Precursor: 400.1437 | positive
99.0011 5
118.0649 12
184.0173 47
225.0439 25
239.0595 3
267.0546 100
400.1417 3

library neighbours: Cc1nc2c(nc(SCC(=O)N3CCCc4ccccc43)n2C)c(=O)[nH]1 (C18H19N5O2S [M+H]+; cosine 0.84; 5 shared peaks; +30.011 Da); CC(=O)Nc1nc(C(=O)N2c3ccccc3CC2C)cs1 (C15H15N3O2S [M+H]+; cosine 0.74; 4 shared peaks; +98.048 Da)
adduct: [M+H]+
formula: C19H21N5O3S
groups: amide, thioether, benzene ring, imidazole, pyrimidine
smiles: Cn1c(=O)c2nc(SCC(=O)N3CCCc4ccccc43)n(C)c2n(C)c1=O
instrument: Orbitrap ID-X
collision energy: stepped or merged NCE 15/20/60
